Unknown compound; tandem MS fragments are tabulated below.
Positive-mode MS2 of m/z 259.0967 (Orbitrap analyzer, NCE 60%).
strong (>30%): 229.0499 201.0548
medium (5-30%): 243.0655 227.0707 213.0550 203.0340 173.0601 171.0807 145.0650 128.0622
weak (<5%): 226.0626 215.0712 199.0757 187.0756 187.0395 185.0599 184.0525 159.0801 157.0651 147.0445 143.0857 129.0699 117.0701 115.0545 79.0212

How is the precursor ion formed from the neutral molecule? [M+H]+. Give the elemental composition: C15H14O4. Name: Xanthoxyletin. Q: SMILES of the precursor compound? COc1c2c(cc3oc(=O)ccc13)OC(C)(C)C=C2.
